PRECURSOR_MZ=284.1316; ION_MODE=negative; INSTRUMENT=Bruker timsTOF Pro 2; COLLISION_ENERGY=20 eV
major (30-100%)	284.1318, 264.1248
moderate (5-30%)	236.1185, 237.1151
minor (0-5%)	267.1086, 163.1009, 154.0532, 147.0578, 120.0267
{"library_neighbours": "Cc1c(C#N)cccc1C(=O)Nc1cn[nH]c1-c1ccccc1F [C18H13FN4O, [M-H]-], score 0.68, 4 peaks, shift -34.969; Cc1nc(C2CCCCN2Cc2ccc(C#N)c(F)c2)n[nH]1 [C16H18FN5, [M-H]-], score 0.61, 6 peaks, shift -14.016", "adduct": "[M-H]-", "neutral_mass": "285.1390", "candidate_formulas": "C15H16FN5 (-0.3 ppm), C14H20FNO4 (+4.3 ppm), C9H21ClFN5O2 (+7.3 ppm); 22 CHNOPSFCl formulas within 10 ppm", "formula": "C15H16FN5", "smiles": "N#Cc1ccc(F)cc1CN1CCCCC1c1nc[nH]n1"}
